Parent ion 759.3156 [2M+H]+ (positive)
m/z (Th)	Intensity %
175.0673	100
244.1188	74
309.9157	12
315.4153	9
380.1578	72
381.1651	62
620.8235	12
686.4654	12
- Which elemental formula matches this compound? C21H21N3O4
- Instrument: Bruker timsTOF Pro 2
- Energy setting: stepped 20/40/60 eV
- CCS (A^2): 265.9
